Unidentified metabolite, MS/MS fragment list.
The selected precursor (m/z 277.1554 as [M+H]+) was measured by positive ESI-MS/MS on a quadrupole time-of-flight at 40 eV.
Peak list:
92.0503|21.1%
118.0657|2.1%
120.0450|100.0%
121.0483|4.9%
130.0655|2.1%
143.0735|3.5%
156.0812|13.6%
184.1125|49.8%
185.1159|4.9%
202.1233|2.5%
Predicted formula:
C15H20N2O3
Propose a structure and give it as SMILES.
O=C(O)CNC(=O)c1ccccc1NC1CCCCC1
